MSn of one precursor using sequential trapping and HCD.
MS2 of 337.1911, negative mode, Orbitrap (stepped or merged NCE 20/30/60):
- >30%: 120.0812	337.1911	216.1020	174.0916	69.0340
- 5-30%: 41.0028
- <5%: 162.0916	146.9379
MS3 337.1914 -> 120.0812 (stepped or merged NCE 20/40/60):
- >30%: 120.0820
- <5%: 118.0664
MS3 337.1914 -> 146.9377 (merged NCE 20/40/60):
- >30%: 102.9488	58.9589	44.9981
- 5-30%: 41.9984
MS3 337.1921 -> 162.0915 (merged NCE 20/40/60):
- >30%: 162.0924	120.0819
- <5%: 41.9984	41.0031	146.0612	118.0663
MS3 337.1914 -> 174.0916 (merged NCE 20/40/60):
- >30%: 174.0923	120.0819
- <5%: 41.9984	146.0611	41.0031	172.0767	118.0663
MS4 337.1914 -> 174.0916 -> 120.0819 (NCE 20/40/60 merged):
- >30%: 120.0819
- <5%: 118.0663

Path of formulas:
C21H25N2O2- -(C13H15NO2)-> C8H10N-
C21H25N2O2- -(C11H13NO)-> C10H12NO-
C21H25N2O2- -(C10H13NO)-> C11H12NO- -(C3H2O)-> C8H10N-
adduct	[M-H]-
formula	C21H26N2O2
smiles	Cc1ccc(NC(=O)CCCC(=O)Nc2ccc(C)c(C)c2)cc1C
